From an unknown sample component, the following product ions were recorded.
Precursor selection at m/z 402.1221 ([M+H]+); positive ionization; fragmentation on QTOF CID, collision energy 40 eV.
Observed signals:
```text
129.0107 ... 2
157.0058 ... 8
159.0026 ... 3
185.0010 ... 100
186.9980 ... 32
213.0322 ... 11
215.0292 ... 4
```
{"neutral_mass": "401.1142", "precursor_ion": "C20H21ClN3O4+", "fragments": "213.0322 C10H10ClO3+; 185.0010 C8H6ClO3+; 157.0058 C7H6ClO2+", "formula": "C20H20ClN3O4", "rdbe": "12", "groups": "amide; methoxy; benzene ring; aryl chloride", "smiles": "n1c(C(C)NC(=O)c2cc(Cl)c(OCC)c(OC)c2)noc1-c1ccccc1"}
